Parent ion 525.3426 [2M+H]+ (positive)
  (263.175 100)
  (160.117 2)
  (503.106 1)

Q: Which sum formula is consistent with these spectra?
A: C15H22N2O2
Q: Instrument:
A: Bruker timsTOF Pro 2
Q: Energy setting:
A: 20 eV
Q: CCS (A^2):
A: 217.6
